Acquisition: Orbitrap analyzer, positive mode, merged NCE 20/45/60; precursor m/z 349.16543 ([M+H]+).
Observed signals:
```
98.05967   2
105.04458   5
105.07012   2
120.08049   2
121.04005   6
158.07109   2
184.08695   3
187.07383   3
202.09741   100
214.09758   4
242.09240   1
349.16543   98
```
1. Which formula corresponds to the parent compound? C20H20N4O2
2. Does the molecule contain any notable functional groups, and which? amide; benzene ring; pyridine; pyrimidine
3. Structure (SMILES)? CCc1cc(=O)n(CC(=O)Nc2ccccc2C)c(-c2ccncc2)n1
